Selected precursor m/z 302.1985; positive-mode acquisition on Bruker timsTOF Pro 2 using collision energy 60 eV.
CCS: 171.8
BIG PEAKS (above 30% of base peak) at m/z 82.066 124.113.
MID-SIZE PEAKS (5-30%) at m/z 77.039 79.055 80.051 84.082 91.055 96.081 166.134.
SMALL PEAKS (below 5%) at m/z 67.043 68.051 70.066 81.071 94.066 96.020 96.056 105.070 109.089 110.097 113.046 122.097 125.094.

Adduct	[M+H]+
Neutral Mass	301.1903
Precursor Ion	C16H24N5O+
Fragments	124.113 C8H14N+, 96.081 C6H10N+, 82.066 C5H8N+, 79.055 C6H7+, 77.039 C6H5+
Diagnostic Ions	84.082 = tetrahydropyridinium (piperidine type)
Formula	C16H23N5O
Groups	amide, tertiary amine, piperidine
Smiles	NC(=O)c1ncn(C2CCCN(CC3CC4C=CC3C4)C2)n1
